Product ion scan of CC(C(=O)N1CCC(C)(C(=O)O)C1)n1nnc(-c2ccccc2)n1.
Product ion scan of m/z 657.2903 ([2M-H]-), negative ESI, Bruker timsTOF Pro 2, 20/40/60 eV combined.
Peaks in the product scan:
tall: 272.129, 328.141 | medium: 128.072, 145.055, 188.084, 256.145, 300.136
Ion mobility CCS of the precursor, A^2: 268.7
